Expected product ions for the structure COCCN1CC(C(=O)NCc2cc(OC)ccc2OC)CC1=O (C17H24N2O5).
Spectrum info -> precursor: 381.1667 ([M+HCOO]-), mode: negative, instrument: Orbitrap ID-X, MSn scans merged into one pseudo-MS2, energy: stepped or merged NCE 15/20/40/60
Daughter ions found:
44.998 = 100 / 248.091 = 17 / 335.159 = 11
